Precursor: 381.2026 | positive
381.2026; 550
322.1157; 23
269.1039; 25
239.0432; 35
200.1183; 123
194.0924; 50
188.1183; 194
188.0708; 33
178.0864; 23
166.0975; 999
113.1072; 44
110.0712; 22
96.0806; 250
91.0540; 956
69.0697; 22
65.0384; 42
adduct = [M+H]+
candidate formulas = C16H29FN2O7 (-1.5 ppm), C20H24N6O2 (-2.0 ppm), C12H26ClFN10O (-2.7 ppm); 33 CHNOPSFCl formulas within 5 ppm
formula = C20H24N6O2
precursor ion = C20H25N6O2+
diagnostic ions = 91.0540 = benzyl/tropylium
smiles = Cc1cc(NC(=O)Cn2nc3n(c2=O)CCCCC3)n(Cc2ccccc2)n1
instrument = Orbitrap ID-X
collision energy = merged NCE 20/30/60
